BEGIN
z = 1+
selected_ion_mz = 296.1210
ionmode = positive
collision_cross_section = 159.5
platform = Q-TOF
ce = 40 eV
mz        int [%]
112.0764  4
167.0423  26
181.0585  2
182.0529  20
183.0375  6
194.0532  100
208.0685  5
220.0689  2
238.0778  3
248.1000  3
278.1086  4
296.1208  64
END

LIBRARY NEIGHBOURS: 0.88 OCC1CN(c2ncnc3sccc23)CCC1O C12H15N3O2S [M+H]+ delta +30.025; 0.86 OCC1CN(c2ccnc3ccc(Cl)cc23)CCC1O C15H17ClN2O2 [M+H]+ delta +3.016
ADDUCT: [M+H]+
FORMULA: C14H15F2N3O2
FRAGMENTS: 208.0685 C10H8F2N3+; 194.0532 C9H6F2N3+; 182.0529 C8H6F2N3+; 167.0423 C8H5F2N2+; 112.0764 C6H10NO+
SMILES: OCC1CN(c2ncnc3c(F)c(F)ccc23)CCC1O
NAME: 1-(7,8-difluoroquinazolin-4-yl)-3-(hydroxymethyl)piperidin-4-ol
